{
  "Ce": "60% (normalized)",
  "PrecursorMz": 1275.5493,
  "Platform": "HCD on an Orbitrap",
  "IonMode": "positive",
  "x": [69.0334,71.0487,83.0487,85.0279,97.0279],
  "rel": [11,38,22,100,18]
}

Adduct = [M+H]+
Neutral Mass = 1274.5415
Formula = C56H90O32
Fragments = 85.0279 C4H5O2+, 83.0487 C5H7O+, 71.0487 C4H7O+
Name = Rebaudioside n
Smiles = C=C1CC23CCC4C(C)(C(=O)OC5OC(CO)C(O)C(OC6OC(CO)C(O)C(O)C6O)C5OC5OC(C)C(O)C(O)C5O)CCCC4(C)C2CCC1(OC1OC(CO)C(O)C(OC2OC(CO)C(O)C(O)C2O)C1OC1OC(CO)C(O)C(O)C1O)C3
